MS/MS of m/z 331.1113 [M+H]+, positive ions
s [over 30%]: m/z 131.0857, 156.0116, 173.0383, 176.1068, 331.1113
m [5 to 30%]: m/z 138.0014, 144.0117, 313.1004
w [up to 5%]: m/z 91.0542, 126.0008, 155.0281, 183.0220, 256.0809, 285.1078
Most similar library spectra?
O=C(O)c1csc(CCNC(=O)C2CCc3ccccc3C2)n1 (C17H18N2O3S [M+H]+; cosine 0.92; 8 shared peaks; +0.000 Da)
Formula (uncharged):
C17H18N2O3S
Fragment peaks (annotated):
313.1004 C17H17N2O2S+, 176.1068 C11H14NO+, 156.0116 C6H6NO2S+, 144.0117 C5H6NO2S+, 138.0014 C6H4NOS+, 131.0857 C10H11+
Structure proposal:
O=C(O)c1csc(CCNC(=O)C2CCCc3ccccc32)n1
Instrument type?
Bruker timsTOF Pro 2
Energy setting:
20 eV
Collision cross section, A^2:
178.2
